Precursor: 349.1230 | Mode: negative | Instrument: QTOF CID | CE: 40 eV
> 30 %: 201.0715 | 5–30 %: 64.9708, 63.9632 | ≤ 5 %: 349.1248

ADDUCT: [M-H]-
FORMULA: C17H22N2O4S
SMILES: Cc1cc(C(=O)O)cc(S(=O)(=O)N2CCC(N3CC=CC3)C2)c1C
